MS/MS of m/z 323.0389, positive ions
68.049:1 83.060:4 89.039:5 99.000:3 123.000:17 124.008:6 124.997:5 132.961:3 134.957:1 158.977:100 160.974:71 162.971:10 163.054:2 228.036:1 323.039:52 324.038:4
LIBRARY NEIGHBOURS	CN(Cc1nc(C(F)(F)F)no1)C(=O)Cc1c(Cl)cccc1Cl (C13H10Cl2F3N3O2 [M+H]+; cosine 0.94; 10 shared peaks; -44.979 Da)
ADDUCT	[M+H]+
CANDIDATE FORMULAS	C12H16Cl2N2O2S (+2.1 ppm), C12H10ClF3N2O3 (-4.9 ppm), C10H9F3N4O3S (-9.7 ppm); 105 CHNOPSFCl formulas within 10 ppm
FORMULA	C12H16Cl2N2O2S
PRECURSOR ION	C12H17Cl2N2O2S+
GROUPS	tertiary amine, sulfonamide, benzene ring, pyrrolidine, aryl chloride
SMILES	CS(=O)(=O)NC1CCN(Cc2cc(Cl)ccc2Cl)C1
INSTRUMENT	Bruker timsTOF Pro 2
COLLISION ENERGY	20/40/60 eV combined
CCS	166.7
